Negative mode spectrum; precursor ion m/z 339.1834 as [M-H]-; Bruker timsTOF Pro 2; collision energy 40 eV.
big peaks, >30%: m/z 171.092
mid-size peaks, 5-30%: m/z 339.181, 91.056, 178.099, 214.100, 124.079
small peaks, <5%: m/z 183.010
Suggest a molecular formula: C19H24N4O2
Annotate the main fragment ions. 214.100 C12H12N3O-, 124.079 C7H10NO-, 91.056 C7H7-
Resolved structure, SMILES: Cc1c(C(=O)NC2CCC(=O)NC2(C)C)cnn1Cc1ccccc1
